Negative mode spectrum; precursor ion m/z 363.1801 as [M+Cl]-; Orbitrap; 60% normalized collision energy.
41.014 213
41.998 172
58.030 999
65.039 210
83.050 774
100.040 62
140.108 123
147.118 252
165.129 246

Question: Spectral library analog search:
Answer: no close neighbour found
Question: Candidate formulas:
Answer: C13H30F2N4OS (-0.4 ppm), C15H28N4O4 (-1.1 ppm), C9H29N8O3P (+2.1 ppm), C15H31ClF2N2O (+4.3 ppm), C12H29FN4O5 (-4.6 ppm); 8 CHNOPSFCl formulas within 5 ppm
Question: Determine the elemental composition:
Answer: C15H28N4O4
Question: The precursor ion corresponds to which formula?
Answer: C15H28ClN4O4-
Question: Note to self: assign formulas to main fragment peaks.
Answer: 165.129 C11H17O-, 83.050 C5H7O-, 58.030 C2H4NO-
Question: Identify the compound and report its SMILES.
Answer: CCC(CC)C(NC(C)=O)C1C(N=C(N)N)CC(C(=O)O)C1O
Question: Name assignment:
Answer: Peramivir
